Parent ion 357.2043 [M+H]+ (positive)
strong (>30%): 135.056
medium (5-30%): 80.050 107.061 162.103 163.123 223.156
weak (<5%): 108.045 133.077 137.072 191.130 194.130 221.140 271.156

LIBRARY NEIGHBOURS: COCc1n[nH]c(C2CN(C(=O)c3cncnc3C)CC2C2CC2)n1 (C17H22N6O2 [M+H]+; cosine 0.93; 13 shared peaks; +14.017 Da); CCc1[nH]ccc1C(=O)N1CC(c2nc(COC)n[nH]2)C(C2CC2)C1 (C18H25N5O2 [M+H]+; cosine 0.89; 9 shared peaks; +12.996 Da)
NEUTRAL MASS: 356.1961
FORMULA: C18H24N6O2
FRAGMENTS: 223.156 C11H19N4O+, 162.103 C9H12N3+, 135.056 C7H7N2O+, 107.061 C6H7N2+, 80.050 C5H6N+
GROUPS: amide, methoxy, pyrrolidine, pyrimidine
SMILES: CCc1ncncc1C(=O)N1CC(c2nc(COC)n[nH]2)C(C2CC2)C1
INSTRUMENT: Bruker timsTOF Pro 2
COLLISION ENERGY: 40 eV
CCS: 184.3
